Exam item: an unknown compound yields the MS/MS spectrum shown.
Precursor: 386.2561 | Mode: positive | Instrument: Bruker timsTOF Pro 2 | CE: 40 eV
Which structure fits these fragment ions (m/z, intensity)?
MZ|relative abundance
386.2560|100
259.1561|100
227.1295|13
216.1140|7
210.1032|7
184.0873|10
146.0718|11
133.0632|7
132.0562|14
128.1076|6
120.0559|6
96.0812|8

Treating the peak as [M+H]+ leaves a neutral of 386.2561 - 1.0073 = 385.2488 Da.
My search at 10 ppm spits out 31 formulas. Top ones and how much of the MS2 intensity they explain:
C18H32FN5O3 -0.2 ppm, 75%
C19H36N3O3P -1.6 ppm, 78%
C21H31N5O2 +2.7 ppm, 100%
C19H30F3N5 +9.1 ppm, 85%
Scoring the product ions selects C21H31N5O2 (mass error +2.7 ppm, RDBE 9).
Interpreting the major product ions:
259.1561 C14H19N4O+, loss of C7H13NO
227.1295 C13H15N4+, loss of C8H17NO2
210.1032 C13H12N3+, loss of C8H20N2O2
184.0873 C11H10N3+, loss of C10H22N2O2
132.0562 C7H6N3+, loss of C14H26N2O2
128.1076 C7H14NO+, loss of C14H18N4O
96.0812 C6H10N+, loss of C15H22N4O2
Possible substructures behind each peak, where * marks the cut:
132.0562 *c1nc2cccnc2nc1*
Everything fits 4-(methoxymethyl)-1-{3-[4-(methoxymethyl)piperidin-1-yl]pyrido[2,3-b]pyrazin-2-yl}piperidine, C21H31N5O2, SMILES c1ccnc2nc(N3CCC(COC)CC3)c(N3CCC(COC)CC3)nc12.
